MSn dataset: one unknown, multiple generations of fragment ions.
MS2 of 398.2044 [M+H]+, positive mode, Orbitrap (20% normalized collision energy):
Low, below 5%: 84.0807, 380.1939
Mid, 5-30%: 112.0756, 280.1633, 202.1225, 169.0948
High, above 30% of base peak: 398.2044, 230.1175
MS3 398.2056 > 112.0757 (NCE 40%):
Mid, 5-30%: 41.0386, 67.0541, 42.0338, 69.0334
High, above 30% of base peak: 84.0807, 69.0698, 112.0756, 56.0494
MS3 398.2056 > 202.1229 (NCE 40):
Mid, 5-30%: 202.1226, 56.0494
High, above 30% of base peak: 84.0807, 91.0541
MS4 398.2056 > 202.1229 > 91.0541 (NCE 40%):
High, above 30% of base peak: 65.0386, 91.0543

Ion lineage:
C20H27F3N3O2+ -(C14H17F3N2O)-> C6H10NO+
C20H27F3N3O2+ -(C7H11F3N2O)-> C13H16NO+ -(C6H9NO)-> C7H7+
formula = C20H26F3N3O2
smiles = O=C(Cc1ccccc1)N1CCCC(C(=O)N2CCN(CC(F)(F)F)CC2)C1
name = 2-phenyl-1-{3-[4-(2,2,2-trifluoroethyl)piperazine-1-carbonyl]piperidin-1-yl}ethan-1-one
